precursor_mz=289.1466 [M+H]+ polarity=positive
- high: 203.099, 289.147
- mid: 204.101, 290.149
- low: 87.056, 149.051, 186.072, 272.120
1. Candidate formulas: C15H17FN4O (+2.4 ppm), C15H25FS2 (+4.0 ppm), C16H26Cl2 (-6.4 ppm), C12H23F3O2S (+7.8 ppm); 23 CHNOPSFCl formulas within 10 ppm
2. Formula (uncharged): C15H17FN4O
3. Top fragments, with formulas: 203.099 C12H12FN2+
4. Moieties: aniline nitrogen, nitrile, urea, benzene ring, piperidine, aryl fluoride
5. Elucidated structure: C1CN(C2CCCN(c3cccc(F)c3C#N)C2)C(=O)N1
6. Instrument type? Bruker timsTOF Pro 2
7. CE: 20 eV
8. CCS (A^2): 161.7
